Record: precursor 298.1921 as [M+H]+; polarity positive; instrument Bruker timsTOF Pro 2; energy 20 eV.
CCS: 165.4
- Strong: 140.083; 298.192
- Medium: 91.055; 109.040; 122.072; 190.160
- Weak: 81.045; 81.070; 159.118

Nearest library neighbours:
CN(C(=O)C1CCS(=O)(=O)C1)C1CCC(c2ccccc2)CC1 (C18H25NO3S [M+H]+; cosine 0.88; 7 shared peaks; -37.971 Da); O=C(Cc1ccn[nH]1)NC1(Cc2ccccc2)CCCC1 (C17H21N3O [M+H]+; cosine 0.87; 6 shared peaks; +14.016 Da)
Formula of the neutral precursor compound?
C18H23N3O
Detected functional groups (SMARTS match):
amide, benzene ring, pyrazole
Connectivity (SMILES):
CN(C(=O)Cc1ccn[nH]1)C1CCCC1Cc1ccccc1
